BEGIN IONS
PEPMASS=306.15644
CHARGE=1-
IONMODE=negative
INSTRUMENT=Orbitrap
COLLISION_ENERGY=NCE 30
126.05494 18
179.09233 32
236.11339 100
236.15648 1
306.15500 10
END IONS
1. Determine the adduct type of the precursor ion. [M-H]-
2. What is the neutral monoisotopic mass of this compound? 307.1644
3. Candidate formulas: C9H22ClN9O (+0.4 ppm), C12H23F2N5S (-1.6 ppm), C9H21F4N5O2 (+1.9 ppm), C13H25NO7 (+2.0 ppm), C14H21N5O3 (-2.4 ppm); 7 CHNOPSFCl formulas within 5 ppm
4. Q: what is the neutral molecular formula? C14H21N5O3
5. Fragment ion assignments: 236.11339 C10H14N5O2-, 179.09233 C8H11N4O-, 126.05494 C6H8NO2-
6. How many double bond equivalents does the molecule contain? 7
7. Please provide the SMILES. CCCC(=O)NCC(=O)Nc1cnc(N2CCOCC2)nc1
